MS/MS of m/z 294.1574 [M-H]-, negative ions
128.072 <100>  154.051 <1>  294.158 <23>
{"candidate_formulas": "C13H21N5O3 (+0.8 ppm), C11H18FN9 (-7.6 ppm), C13H26FNO3S (+9.9 ppm); 13 CHNOPSFCl formulas within 10 ppm", "formula": "C13H21N5O3", "smiles": "C1C(NC(=O)NCCn2cnnc2CC)CCC1C(=O)O", "instrument": "Bruker timsTOF Pro 2", "collision_energy": "20 eV", "ccs": "169.7"}
